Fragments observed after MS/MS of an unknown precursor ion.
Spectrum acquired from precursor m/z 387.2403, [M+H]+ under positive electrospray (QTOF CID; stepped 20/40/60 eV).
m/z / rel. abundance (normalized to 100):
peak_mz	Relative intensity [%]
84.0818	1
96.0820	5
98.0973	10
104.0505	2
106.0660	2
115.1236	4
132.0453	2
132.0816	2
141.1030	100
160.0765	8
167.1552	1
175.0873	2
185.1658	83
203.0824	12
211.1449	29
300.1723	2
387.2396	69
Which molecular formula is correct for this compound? C21H30N4O3
Structure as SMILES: CC(C)C(=O)NCC1CCCN(C(=O)NC2CCN(c3ccccc3)C2=O)C1
